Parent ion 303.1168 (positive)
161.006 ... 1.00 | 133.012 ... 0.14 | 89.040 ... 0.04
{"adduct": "[M+H]+", "candidate_formulas": "C12H21ClF2O4 (-0.4 ppm), C16H18N2O2S (+2.1 ppm), C15H23ClO2S (-4.0 ppm), C8H14F4N6O2 (-6.3 ppm); 49 CHNOPSFCl formulas within 10 ppm", "formula": "C16H18N2O2S", "fragments": "161.006 C9H5OS+, 133.012 C8H5S+", "smiles": "CC(=O)N1CCC(CNC(=O)c2csc3ccccc23)C1", "instrument": "Bruker timsTOF Pro 2", "collision_energy": "40 eV", "ccs": "171.1"}
